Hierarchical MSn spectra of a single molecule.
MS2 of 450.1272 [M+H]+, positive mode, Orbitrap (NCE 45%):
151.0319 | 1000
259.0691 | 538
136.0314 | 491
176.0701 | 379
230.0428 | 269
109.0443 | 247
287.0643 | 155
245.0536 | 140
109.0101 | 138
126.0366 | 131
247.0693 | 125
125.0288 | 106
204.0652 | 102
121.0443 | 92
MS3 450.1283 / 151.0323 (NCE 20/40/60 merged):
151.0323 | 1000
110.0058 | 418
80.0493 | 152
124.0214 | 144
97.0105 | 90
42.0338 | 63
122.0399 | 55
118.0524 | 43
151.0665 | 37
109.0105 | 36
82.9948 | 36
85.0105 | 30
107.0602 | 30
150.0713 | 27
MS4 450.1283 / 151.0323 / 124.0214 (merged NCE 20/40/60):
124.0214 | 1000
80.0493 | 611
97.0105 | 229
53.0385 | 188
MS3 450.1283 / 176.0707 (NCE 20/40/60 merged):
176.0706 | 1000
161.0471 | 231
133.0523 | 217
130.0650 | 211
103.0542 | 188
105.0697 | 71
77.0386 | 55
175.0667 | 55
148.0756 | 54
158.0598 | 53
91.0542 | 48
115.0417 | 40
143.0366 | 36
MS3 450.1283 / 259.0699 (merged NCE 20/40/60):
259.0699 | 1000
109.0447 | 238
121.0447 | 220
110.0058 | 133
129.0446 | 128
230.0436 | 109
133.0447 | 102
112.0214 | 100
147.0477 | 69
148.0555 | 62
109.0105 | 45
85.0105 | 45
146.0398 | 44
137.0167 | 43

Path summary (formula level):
C24H21FN3O3S+, minus C17H14FNO3 gives C7H7N2S+, minus CHN gives C6H6NS+
C24H21FN3O3S+, minus C14H11FN2OS gives C10H10NO2+
C24H21FN3O3S+, minus C10H9NO3 gives C14H12FN2S+
1. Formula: C24H20FN3O3S
2. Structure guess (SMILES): O=C1NCCc2c(OCC(=O)N3N=C(c4cccs4)CC3c3ccc(F)cc3)cccc21
